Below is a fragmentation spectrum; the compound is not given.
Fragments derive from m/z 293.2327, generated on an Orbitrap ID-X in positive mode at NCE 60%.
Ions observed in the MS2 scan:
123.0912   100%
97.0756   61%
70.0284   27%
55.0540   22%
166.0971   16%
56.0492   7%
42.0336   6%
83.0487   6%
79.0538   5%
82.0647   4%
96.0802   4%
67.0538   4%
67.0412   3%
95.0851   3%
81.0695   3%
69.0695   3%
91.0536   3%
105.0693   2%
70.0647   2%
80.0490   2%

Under [M+H]+, neutral M equals 293.2327 - 1.0073 = 292.2254 Da.
Within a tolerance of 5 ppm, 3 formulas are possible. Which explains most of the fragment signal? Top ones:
C15H32O5 +1.5 ppm, 0%
C9H25FN10 +2.2 ppm, 43%
C16H28N4O -3.0 ppm, 100%
Alternative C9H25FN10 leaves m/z 70.0284 unexplained; C16H28N4O annotates it as C3H4NO+.
Going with C16H28N4O here - most fragments fit it, -3.0 ppm off, RDBE 5.
Assigned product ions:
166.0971 C8H12N3O+, loss of C8H17N
123.0912 C7H11N2+, loss of C9H18N2O
97.0756 C5H9N2+, loss of C11H20N2O
83.0487 C5H7O+, loss of C11H22N4
79.0538 C6H7+, loss of C10H22N4O
70.0284 C3H4NO+, loss of C13H25N3
56.0492 C3H6N+, loss of C13H23N3O
55.0540 C4H7+, loss of C12H22N4O
42.0336 C2H4N+, loss of C14H25N3O
Candidate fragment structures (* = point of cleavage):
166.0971 *C(=O)NC(C)c1cnn(C)c1C
123.0912 *C(C)c1cnn(C)c1C
97.0756 *c1cnn(C)c1C
Matched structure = 1-(cyclohexylmethyl)-3-[1-(1,5-dimethyl-1H-pyrazol-4-yl)ethyl]-1-methylurea, C16H28N4O, Cc1c(C(C)NC(=O)N(C)CC2CCCCC2)cnn1C
